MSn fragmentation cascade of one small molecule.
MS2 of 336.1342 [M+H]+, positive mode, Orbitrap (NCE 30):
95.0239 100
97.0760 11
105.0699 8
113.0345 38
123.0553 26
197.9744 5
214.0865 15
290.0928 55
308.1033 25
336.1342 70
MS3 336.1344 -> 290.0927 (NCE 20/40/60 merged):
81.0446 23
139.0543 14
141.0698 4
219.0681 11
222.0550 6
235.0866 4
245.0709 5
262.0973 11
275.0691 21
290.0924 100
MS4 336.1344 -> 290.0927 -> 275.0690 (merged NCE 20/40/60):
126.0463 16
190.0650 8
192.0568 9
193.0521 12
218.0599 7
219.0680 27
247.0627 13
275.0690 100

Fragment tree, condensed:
C19H18N3O3+ -(C2H6O)-> C17H12N3O2+ -(CH3)-> C16H9N3O2+
What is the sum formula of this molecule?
C19H17N3O3
Structure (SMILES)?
CCn1nccc1C(=O)Nc1cc2oc3ccccc3c2cc1OC
